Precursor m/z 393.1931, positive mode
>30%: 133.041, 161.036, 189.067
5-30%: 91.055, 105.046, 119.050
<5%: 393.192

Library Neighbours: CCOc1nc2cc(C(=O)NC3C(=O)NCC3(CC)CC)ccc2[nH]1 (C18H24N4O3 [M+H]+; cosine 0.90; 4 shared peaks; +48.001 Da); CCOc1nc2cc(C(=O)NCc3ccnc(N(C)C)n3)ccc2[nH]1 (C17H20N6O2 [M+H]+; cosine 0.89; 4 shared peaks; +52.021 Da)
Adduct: [M+H]+
Formula: C22H24N4O3
Smiles: CCOc1nc2cc(C(=O)N3CCN(C(=O)c4ccc(C)cc4)CC3)ccc2[nH]1
Instrument: Bruker timsTOF Pro 2
Collision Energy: stepped 20/40/60 eV
Ccs: 206.2
